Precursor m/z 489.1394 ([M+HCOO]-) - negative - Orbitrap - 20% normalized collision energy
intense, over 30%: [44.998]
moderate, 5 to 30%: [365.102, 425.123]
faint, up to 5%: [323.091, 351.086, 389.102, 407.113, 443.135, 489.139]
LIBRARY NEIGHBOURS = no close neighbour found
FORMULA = C24H25FO5S
SMILES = Cc1ccc(C2OC(CO)C(O)C(O)C2O)cc1Cc1ccc(-c2ccc(F)cc2)s1
NAME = Canagliflozin
